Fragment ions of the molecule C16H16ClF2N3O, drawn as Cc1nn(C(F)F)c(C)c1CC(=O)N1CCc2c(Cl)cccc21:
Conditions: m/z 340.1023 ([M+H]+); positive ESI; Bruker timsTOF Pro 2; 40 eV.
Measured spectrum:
mz = [109.077, 119.069, 139.067, 154.043, 159.074, 167.063, 187.069, 204.058, 231.070, 232.066, 278.086, 340.105];
intensity = [50, 24, 17, 24, 100, 11, 17, 9, 25, 12, 9, 23];
ann = ["", "", "", "", "C7H9F2N2+", "", "", "", "", "", "", "C16H17ClF2N3O+"]
CCS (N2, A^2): 181.9
